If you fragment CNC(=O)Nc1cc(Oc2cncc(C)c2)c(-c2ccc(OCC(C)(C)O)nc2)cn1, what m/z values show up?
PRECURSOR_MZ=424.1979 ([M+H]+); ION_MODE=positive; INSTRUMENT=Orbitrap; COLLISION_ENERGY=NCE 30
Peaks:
133.1011 4
294.1116 6
295.1190 27
321.0982 92
349.1657 60
352.1401 56
367.1762 7
375.1449 100
393.1555 21
406.1872 33
424.1980 11
